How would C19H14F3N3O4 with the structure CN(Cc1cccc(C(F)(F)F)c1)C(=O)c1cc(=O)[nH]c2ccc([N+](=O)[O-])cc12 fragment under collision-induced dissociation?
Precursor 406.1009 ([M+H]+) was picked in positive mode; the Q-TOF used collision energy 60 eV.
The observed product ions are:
91.055/40 141.049/73[C8H7F2+] 159.045/37 166.065/36 178.065/54 190.066/31 192.071/37 193.077/38 204.075/57 205.077/100
206.061/31 215.062/38 221.071/39 232.065/45 233.073/65 261.066/42
CCS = 183.9
